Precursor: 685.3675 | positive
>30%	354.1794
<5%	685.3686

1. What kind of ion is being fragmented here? [2M+Na]+
2. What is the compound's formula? C18H25N3O3
3. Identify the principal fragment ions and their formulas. 354.1794 C18H25N3NaO3+
4. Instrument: Bruker timsTOF Pro 2
5. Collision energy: 20/40/60 eV combined
6. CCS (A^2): 252.0
